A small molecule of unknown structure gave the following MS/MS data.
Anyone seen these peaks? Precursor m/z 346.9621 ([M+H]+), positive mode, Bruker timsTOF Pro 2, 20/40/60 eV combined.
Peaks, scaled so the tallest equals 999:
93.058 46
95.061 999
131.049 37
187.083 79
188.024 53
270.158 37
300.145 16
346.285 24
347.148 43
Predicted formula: C12H12BrClN2OS
Can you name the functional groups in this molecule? benzene ring, pyrazole, aryl chloride, aryl bromide
2D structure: Cn1nccc1CS(=O)Cc1cc(Br)ccc1Cl
